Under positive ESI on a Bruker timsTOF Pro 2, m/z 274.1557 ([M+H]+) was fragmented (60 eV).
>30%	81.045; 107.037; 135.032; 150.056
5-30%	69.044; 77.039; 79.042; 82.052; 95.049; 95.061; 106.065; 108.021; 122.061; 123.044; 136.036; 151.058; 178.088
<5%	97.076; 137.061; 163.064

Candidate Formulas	C15H19N3O2 (+2.6 ppm), C14H24ClNO2 (-4.1 ppm), C10H19F4N3O (+7.3 ppm); 13 CHNOPSFCl formulas within 10 ppm
Formula	C15H19N3O2
Fragments	150.056 C8H8NO2+; 135.032 C7H5NO2+; 123.044 C7H7O2+; 107.037 C6H5NO+; 95.061 C5H7N2+; 95.049 C6H7O+; 82.052 C4H6N2+; 81.045 C4H5N2+
Diagnostic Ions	77.039 = phenyl
Smiles	CCn1nccc1CN1CCOc2ccc(OC)cc21
